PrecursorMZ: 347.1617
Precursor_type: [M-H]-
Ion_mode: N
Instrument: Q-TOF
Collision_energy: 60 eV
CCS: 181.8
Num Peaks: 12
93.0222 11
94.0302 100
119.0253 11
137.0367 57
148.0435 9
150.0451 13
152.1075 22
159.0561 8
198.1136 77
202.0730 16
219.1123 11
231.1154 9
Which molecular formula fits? C18H24N2O5. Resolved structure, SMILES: CCOc1cccnc1C(=O)N1CCC(C2CCC(C(=O)O)O2)CC1.
